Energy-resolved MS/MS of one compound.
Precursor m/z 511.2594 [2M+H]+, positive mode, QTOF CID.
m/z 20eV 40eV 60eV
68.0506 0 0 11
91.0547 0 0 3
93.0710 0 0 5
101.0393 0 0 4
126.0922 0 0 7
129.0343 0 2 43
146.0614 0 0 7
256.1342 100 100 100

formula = C16H17NO2
smiles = N1(C(=O)c2ccc(C#C)cc2)C2CCC1CC(O)C2
